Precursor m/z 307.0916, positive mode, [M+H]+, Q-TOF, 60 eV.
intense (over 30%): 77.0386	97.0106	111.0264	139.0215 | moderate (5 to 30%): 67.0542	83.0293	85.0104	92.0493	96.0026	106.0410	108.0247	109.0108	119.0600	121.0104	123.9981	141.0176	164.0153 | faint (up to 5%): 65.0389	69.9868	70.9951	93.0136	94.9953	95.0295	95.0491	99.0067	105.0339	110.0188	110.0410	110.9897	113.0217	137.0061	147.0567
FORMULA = C15H15FN2O2S
SMILES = CCc1ccsc1C(=O)Nc1ccc(F)c(C(=O)NC)c1
NAME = 3-ethyl-N-[4-fluoro-3-(methylcarbamoyl)phenyl]thiophene-2-carboxamide
